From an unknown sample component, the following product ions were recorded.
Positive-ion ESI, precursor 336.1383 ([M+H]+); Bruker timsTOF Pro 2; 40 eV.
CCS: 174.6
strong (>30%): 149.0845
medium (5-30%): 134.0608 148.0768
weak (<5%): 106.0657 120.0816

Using [M+H]+, the arithmetic 336.1383 - 1.0073 gives 335.1310 Da for M.
Mass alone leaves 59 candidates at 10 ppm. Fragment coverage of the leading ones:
C24H17NO 0.0 ppm, 100%
C9H21N9OS2 -0.1 ppm, 100%
C16H18F5NO +0.5 ppm, 100%
C16H21N3O3S +2.0 ppm, 100%
Explained-intensity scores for C16H21N3O3S and C24H17NO are indistinguishable; the molecular formula is C16H21N3O3S (+2.0 ppm, RDBE 8).
Formulas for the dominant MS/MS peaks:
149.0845 C9H11NO+, loss of C7H11N2O2S
148.0768 C9H10NO+, loss of C7H12N2O2S
134.0608 C8H8NO+, loss of C8H14N2O2S
Suggested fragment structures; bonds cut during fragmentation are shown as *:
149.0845 *N1CCOc2cc(C)ccc21
148.0768 *N1CCOc2cc(C)ccc21
134.0608 *c1ccc2c(c1)OCCN2*
ID: Cc1ccc2c(c1)OCCN2S(=O)(=O)c1cn(CC(C)C)cn1  FORMULA: C16H21N3O3S
